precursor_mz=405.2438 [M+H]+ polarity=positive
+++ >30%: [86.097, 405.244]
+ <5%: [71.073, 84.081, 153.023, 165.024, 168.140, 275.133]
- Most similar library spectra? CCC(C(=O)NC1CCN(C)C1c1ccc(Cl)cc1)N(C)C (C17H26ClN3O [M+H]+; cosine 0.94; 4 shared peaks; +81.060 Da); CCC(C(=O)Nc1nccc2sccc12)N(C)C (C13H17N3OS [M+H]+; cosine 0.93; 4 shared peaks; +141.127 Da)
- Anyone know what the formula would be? C20H32N6OS
- Which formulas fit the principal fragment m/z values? 86.097 C5H12N+
- The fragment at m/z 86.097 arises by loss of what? C15H21N5OS
- Predicted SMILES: CN(C)C(C)(C)C(=O)NC1CCC(C)(C)CC1CNc1ncnc2scnc12
- Instrument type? Bruker timsTOF Pro 2
- Energy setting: stepped 20/40/60 eV
- Collision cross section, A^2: 202.3
